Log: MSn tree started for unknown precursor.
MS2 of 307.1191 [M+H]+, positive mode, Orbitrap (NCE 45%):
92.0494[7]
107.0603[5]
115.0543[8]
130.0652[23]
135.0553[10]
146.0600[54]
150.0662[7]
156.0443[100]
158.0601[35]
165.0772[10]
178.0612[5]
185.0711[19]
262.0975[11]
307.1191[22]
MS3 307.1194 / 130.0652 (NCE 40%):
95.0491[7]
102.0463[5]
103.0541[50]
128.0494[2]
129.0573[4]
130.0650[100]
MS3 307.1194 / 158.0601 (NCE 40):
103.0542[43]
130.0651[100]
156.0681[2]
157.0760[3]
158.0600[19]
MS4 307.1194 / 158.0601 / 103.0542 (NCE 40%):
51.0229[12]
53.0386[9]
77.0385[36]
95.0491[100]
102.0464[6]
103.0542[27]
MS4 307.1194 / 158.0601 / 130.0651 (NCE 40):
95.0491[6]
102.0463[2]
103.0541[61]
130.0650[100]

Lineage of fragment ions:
C17H15N4O2+, minus C8H7N3O2 gives C9H8N+
C17H15N4O2+, minus C7H7N3O gives C10H8NO+, minus C2HNO gives C8H7+
C17H15N4O2+, minus C7H7N3O gives C10H8NO+, minus CO gives C9H8N+
Formula	C17H14N4O2
Smiles	O=C(c1cncc2ccccc12)N1CCc2c(nc[nH]c2=O)C1
